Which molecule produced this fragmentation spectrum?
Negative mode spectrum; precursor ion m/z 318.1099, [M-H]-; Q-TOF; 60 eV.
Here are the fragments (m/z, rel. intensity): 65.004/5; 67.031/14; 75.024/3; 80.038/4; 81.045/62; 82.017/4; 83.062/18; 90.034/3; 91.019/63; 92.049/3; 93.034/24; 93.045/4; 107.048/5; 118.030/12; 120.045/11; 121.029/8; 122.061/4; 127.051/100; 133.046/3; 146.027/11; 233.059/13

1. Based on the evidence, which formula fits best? C15H17N3O5
2. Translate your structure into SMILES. CC(C)c1noc(=O)n1CC(=O)NCc1ccc2c(c1)OCO2
